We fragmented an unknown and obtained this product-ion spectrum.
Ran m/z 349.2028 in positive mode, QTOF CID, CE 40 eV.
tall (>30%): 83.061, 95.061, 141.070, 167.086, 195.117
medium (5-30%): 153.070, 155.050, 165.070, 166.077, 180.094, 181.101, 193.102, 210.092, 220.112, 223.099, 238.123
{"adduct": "[M+H]+", "neutral_mass": "348.1950", "precursor_ion": "C21H25N4O+", "fragments": "167.086 C13H11+; 141.070 C11H9+; 83.061 C4H7N2+", "formula": "C21H24N4O", "rdbe": "12", "groups": "urea; benzene ring; piperidine; pyrazole", "name": "N-[(3-methyl-1H-pyrazol-4-yl)methyl]-4-(naphthalen-1-yl)piperidine-1-carboxamide", "smiles": "Cc1n[nH]cc1CNC(=O)N1CCC(c2cccc3ccccc23)CC1"}
